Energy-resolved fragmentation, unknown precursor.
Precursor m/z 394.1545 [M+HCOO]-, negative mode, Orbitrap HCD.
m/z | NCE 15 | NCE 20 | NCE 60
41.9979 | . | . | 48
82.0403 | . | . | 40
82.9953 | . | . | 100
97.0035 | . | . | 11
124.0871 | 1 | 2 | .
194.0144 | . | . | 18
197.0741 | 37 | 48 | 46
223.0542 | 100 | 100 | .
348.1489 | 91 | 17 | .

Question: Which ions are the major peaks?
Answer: 348.1489 C16H22N5O2S-, 223.0542 C10H11N2O2S-, 41.9979 CNO-
Question: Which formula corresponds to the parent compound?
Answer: C16H23N5O2S
Question: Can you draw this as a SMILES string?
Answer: O=C(NCc1cccs1)C(CC)NC(=O)Nc1ccnn1CCC
